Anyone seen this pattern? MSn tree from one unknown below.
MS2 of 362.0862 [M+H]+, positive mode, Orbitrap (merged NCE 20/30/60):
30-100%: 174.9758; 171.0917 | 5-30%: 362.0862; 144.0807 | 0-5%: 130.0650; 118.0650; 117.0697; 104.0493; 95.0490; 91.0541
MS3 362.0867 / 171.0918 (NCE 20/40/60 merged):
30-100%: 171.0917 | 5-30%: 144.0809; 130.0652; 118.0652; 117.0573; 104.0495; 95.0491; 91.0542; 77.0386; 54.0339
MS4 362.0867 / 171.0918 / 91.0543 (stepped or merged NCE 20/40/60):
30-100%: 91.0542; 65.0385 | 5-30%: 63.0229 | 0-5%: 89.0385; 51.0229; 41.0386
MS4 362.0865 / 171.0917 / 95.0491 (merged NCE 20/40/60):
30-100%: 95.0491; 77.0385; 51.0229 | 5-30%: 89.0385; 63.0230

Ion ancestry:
C18H15ClF2N3O+, minus C7H4ClF2NO gives C11H11N2+
{"formula": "C18H14ClF2N3O", "smiles": "c1(CCNC(=O)c2cc(F)c(F)cc2Cl)ccn(-c2ccccc2)n1"}
